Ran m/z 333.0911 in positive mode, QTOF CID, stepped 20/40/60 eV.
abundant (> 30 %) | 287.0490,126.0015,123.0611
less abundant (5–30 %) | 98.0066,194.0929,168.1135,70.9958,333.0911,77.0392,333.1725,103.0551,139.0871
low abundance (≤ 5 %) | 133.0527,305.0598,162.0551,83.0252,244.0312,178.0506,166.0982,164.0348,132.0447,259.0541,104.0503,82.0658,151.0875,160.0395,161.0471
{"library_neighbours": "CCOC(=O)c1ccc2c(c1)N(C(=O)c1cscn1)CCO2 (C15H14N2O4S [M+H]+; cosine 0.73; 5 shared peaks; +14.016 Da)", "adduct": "[M+H]+", "formula": "C16H16N2O4S", "precursor_ion": "C16H17N2O4S+", "neutral_losses": "C2H6O (ethanol) to 287.0490", "groups": "ester, amide, benzene ring, thiazole", "smiles": "c1(C(=O)OCC)ccc2c(c1)N(C(=O)c1scnc1C)CCO2"}
